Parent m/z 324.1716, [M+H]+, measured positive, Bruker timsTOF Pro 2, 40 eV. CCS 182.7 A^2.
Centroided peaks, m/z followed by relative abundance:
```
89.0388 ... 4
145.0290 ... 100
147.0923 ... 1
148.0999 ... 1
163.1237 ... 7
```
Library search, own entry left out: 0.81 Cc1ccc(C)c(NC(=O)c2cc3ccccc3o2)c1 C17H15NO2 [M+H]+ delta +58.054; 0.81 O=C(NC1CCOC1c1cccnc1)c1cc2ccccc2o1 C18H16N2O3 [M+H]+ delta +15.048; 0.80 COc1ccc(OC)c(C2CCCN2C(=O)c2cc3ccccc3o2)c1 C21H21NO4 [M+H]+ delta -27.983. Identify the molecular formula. C19H21N3O2. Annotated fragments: 163.1237 C10H15N2+, 145.0290 C9H5O2+, 89.0388 C7H5+. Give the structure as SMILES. Cc1nn(C)c(C)c1C1CCCN1C(=O)c1cc2ccccc2o1.
